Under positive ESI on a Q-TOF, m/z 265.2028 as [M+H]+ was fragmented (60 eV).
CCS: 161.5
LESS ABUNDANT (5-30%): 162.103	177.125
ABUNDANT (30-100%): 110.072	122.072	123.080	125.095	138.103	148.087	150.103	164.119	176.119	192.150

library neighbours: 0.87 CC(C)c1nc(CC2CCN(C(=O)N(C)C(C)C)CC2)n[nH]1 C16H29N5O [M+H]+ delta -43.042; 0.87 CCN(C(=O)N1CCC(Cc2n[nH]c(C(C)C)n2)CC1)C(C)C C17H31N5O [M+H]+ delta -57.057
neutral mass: 264.1950
formula: C14H24N4O
smiles: CCC(=O)N1CCC(Cc2n[nH]c(C(C)C)n2)CC1
